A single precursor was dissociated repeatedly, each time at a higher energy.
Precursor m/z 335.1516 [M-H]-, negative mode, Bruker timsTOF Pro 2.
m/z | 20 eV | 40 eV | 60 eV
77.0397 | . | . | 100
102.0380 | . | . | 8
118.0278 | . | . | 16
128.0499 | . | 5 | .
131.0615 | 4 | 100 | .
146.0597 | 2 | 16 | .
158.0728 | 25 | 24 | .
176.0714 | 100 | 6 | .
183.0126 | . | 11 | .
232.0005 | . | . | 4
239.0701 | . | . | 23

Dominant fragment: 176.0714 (C10H10NO2-) at low energy, 77.0397 (C6H5-) at high energy.
- Give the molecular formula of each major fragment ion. 176.0714 C10H10NO2-; 158.0728 C9H8N3-; 146.0597 C9H8NO-; 131.0615 C8H7N2-; 77.0397 C6H5-
- Anyone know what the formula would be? C19H20N4O2
- Putative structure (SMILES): c1ccccc1-n1cc(NC(=O)NC(CCO)c2ccccc2)cn1
